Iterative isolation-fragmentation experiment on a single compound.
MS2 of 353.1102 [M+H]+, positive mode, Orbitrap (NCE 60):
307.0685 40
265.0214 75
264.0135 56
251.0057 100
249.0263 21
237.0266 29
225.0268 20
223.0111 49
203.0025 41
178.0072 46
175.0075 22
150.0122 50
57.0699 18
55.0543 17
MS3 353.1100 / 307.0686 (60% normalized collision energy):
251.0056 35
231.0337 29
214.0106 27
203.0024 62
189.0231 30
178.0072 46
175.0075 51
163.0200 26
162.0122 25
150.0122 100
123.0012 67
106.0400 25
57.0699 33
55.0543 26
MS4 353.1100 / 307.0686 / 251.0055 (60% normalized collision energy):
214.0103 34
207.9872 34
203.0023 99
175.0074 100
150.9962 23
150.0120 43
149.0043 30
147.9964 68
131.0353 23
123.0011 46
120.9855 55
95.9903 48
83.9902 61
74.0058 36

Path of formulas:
C15H21N4O2S2+, minus C2H6O gives C13H15N4OS2+, minus C4H8 gives C9H7N4OS2+
1. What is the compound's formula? C15H20N4O2S2
2. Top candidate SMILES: CCCCN1CNc2c(C(=O)OCC)sc3nc(SC)nc1c23
3. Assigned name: ethyl 5-butyl-7-(methylsulfanyl)-4,5-dihydro-3H-1-thia-3,5,6,8-tetraazaacenaphthylene-2-carboxylate
